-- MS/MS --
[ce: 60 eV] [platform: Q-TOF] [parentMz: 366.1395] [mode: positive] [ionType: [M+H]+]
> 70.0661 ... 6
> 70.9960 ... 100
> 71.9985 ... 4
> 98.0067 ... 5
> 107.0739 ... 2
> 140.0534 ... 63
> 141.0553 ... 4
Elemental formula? C19H19N5OS. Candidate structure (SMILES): Cc1ccccc1-n1ncc2c(=O)n(Cc3csc(C(C)C)n3)cnc21.
